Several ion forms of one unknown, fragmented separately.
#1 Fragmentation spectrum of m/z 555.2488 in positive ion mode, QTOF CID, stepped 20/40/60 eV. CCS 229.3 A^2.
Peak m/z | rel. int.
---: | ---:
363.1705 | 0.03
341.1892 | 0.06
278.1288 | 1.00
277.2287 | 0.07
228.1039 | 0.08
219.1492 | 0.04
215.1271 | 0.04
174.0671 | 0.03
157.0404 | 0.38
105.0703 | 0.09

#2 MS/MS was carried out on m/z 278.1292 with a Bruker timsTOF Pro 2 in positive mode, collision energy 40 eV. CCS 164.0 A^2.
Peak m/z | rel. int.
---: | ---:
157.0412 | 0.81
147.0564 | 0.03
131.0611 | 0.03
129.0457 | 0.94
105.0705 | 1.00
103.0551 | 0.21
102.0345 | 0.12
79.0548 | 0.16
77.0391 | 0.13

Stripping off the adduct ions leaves 277.1208 from 555.2488 as [2M+H]+, 277.1219 from 278.1292 as [M+H]+.
formula	C17H15N3O
fragments	from the [2M+H]+ precursor, 278.1288 C17H16N3O+, 157.0404 C9H5N2O+, 105.0703 C8H9+
smiles	O=C(NCCc1ccccc1)c1ccc2nccnc2c1
